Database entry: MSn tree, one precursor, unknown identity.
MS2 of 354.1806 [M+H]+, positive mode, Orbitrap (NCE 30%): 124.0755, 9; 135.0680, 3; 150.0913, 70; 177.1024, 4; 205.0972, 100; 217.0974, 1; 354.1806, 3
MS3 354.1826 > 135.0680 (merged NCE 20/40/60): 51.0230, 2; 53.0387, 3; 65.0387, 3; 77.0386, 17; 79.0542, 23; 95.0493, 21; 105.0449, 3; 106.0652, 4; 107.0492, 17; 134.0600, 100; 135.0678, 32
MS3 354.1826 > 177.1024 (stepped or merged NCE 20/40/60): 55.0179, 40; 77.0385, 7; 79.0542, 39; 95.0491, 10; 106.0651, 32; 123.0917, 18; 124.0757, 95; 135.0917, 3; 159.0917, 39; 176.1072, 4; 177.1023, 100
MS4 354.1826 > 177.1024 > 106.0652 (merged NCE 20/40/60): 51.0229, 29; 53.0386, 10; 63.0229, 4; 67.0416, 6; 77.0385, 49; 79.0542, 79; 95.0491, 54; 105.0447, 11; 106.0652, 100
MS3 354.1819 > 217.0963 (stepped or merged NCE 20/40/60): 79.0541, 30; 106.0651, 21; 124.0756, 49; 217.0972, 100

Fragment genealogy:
C20H24N3O3+ -(C12H15N2O2)-> C8H9NO+
C20H24N3O3+ -(C10H11NO2)-> C10H13N2O+ -(C3H5NO)-> C7H8N+
C20H24N3O3+ -(C8H11NO)-> C12H13N2O2+
Question: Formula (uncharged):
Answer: C20H23N3O3
Question: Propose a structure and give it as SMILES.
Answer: COc1ccc(C)cc1N1CC(C(=O)NCc2cccc(C)n2)CC1=O
